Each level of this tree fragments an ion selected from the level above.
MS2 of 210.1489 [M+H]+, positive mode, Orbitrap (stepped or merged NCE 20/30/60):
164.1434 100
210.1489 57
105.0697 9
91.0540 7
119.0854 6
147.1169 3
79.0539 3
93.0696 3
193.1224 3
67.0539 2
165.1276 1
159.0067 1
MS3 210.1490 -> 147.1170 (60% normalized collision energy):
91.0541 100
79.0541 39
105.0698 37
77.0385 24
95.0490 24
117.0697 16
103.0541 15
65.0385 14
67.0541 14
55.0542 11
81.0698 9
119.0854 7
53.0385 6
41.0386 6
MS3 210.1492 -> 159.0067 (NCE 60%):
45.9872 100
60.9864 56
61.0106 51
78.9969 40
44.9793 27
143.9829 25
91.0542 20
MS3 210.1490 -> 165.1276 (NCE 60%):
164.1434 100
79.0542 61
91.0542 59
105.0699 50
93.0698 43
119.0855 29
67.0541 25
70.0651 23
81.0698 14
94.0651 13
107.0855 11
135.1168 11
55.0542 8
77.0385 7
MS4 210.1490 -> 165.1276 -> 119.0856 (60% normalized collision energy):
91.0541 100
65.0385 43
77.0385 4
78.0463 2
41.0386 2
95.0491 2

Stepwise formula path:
C12H20NO2+ -(CH5NO2)-> C11H15+
C12H20NO2+ -(CH3NO)-> C11H17O+ -(C2H6O)-> C9H11+
Question: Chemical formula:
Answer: C12H19NO2
Question: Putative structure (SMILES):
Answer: NC(C(=O)O)C12CC3CC(CC(C3)C1)C2
